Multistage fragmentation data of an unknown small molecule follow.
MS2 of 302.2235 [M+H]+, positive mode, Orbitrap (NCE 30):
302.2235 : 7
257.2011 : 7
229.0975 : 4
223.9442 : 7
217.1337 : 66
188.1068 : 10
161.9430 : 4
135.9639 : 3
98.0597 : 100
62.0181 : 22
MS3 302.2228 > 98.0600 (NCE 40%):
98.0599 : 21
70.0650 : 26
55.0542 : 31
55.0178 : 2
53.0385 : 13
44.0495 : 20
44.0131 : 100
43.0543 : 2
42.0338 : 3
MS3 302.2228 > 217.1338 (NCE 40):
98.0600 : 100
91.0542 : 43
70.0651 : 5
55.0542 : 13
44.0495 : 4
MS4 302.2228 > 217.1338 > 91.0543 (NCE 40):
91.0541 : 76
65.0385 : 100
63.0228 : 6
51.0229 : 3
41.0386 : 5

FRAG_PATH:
C18H28N3O+ -(C13H20N2)-> C5H8NO+
C18H28N3O+ -(C5H11N)-> C13H17N2O+ -(C6H10N2O)-> C7H7+
Predicted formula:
C18H27N3O
Enter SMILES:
c1(CN2CCC(C(N)=O)(N3CCCCC3)CC2)ccccc1
